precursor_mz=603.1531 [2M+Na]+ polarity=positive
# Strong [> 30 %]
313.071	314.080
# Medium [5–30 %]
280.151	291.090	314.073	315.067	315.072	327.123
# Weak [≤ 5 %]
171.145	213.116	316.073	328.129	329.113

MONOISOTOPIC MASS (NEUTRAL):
290.0822
Proposed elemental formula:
C15H15ClN2O2
Identify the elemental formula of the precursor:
C30H30Cl2N4NaO4+
Can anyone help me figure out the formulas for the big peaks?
313.071 C15H15ClN2NaO2+
Instrument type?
Bruker timsTOF Pro 2
CE:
40 eV
Collision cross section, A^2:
257.3
